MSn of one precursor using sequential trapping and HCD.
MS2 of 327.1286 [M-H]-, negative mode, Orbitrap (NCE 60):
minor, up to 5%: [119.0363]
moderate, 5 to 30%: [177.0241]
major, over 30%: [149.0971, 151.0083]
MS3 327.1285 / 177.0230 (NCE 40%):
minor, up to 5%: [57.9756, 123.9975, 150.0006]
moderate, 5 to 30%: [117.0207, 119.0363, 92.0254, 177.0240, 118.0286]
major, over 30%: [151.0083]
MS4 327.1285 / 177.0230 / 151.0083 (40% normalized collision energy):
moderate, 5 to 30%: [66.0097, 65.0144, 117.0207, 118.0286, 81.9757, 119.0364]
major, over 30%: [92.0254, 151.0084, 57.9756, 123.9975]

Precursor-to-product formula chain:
C17H19N4OS-, minus C10H14O gives C7H5N4S-, minus C2H2 gives C5H3N4S-
{"formula": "C17H20N4OS", "smiles": "Cc1ccc(C(C)C)c(OCCSc2ncnc3nc[nH]c23)c1"}
